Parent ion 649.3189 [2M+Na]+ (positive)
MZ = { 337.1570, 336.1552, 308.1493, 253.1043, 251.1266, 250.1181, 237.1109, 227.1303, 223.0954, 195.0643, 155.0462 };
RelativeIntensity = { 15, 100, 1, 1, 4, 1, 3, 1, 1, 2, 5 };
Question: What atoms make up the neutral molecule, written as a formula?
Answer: C15H19N7O
Question: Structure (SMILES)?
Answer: C(c1cn2cccnc2n1)N1CCCC(O)(Cn2ccnn2)C1
Question: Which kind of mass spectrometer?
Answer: Bruker timsTOF Pro 2
Question: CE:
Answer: stepped 20/40/60 eV
Question: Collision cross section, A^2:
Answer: 235.5
